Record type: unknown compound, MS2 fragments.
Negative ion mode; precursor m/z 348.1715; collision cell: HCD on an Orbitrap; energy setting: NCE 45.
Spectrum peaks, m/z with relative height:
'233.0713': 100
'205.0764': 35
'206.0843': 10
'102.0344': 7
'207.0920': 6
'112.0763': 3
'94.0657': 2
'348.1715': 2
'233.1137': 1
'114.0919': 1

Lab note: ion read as [M-H]-, so M = 348.1715 + 1.0073 = 349.1788 Da.
19 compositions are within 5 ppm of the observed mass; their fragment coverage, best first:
C21H23N3O2 -0.7 ppm, 99%
C12H25FN7O2P -1.0 ppm, 99%
C14H28F4NO2P -1.7 ppm, 94%
C13H24F5N3O2 -0.3 ppm, 93%
C11H21F2N9O2 +0.4 ppm, 93%
Tied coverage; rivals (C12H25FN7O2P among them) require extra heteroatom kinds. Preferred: C21H23N3O2, -0.7 ppm, RDBE 12.
Explaining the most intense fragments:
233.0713 C15H9N2O-, loss of C6H13NO
207.0920 C14H11N2-, loss of C7H11NO2
206.0843 C14H10N2-, loss of C7H12NO2
205.0764 C14H9N2-, loss of C7H13NO2
112.0763 C6H10NO-, loss of C15H12N2O
Fragment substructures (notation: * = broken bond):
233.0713 *C(=O)Nc1c(-c2ccccc2)[nH]c2ccccc12
207.0920 *Nc1c(-c2ccccc2)[nH]c2ccccc12
206.0843 *Nc1c(-c2ccccc2)[nH]c2ccccc12
205.0764 *Nc1c(-c2ccccc2)[nH]c2ccccc12
Solution: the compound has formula C21H23N3O2 and SMILES CC1CCC(O)CN1C(=O)Nc1c(-c2ccccc2)[nH]c2ccccc12.
